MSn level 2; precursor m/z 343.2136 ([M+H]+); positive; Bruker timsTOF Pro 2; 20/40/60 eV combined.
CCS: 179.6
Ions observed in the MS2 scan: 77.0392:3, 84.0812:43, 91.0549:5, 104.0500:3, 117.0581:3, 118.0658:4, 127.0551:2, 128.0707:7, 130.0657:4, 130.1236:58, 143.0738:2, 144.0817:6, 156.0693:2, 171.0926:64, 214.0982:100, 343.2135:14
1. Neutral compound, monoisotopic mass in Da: 342.2056
2. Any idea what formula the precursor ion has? C19H27N4O2+
3. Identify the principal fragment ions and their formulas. 214.0982 C12H12N3O+, 171.0926 C11H11N2+, 130.1236 C7H16NO+, 128.0707 C6H10NO2+, 118.0658 C8H8N+, 84.0812 C5H10N+, 77.0392 C6H5+
4. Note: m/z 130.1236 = C7H16NO+
5. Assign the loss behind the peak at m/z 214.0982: C7H15NO
6. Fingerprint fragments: 84.0812 = tetrahydropyridinium (piperidine type), 77.0392 = phenyl
7. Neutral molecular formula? C19H26N4O2
8. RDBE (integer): 9
9. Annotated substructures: urea, benzene ring, piperidine, pyrazole
10. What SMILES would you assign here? CCOC1CCCN(C(=O)NCCc2ccn(-c3ccccc3)n2)C1
